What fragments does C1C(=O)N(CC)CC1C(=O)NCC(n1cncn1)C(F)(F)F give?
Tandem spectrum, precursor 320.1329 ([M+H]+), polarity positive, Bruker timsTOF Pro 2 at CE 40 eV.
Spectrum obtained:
70.0405 10.2 <C2H4N3+>
84.0452 88.4 <C4H6NO+>
84.0815 5.7 <C5H10N+>
112.0386 14.5 <C5H6NO2+>
112.0765 100.0 <C6H10NO+>
140.0712 3.5 <C7H10NO2+>
164.0443 29.9
166.0484 30.7 <C6H7F3NO+>
181.0705 18.0 <C5H8F3N4+>
194.0435 34.8 <C7H7F3NO2+>
217.0703 6.9 <C8H8F3N4+>
CCS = 159.0
